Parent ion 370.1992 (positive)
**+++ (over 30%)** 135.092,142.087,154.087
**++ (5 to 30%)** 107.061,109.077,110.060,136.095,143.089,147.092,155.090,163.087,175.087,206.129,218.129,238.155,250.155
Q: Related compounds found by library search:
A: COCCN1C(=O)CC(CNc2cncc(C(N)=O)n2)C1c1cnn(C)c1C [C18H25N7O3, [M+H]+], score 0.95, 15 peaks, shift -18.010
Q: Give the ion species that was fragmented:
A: [M+H]+
Q: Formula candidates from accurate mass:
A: C18H23N7O2 (+1.6 ppm), C17H27F4NO3 (-2.1 ppm), C26H24FN (+7.2 ppm), C18H25F6N (+7.6 ppm); 48 CHNOPSFCl formulas within 10 ppm
Q: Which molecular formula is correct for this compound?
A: C18H23N7O2
Q: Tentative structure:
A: COCCN1C(=O)CC(CNc2cnc(C#N)cn2)C1c1cnn(C)c1C
Q: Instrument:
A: Bruker timsTOF Pro 2
Q: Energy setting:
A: 20/40/60 eV combined
Q: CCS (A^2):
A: 191.9
